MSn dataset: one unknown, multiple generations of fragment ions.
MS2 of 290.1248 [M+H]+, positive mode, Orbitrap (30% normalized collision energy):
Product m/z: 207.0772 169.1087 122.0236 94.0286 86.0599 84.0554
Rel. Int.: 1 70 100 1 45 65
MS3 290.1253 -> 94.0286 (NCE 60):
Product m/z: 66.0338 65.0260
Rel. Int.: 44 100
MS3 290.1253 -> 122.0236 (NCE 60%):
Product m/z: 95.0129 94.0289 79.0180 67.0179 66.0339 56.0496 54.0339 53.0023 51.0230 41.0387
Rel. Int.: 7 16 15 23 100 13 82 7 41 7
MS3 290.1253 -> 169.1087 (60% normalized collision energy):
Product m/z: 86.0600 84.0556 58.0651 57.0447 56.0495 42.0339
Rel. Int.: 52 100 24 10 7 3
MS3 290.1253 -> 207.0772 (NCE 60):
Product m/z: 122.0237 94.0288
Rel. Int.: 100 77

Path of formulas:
C13H16N5O3+ -(C8H12N4O2)-> C5H4NO+
C13H16N5O3+ -(C7H12N4O)-> C6H4NO2+
C13H16N5O3+ -(C6H3NO2)-> C7H13N4O+
C13H16N5O3+ -(C3H5N3)-> C10H11N2O3+
Question: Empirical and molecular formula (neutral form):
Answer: C13H15N5O3
Question: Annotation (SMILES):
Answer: Cn1ncnc1C1COCCN1C(=O)c1ccc(=O)[nH]c1
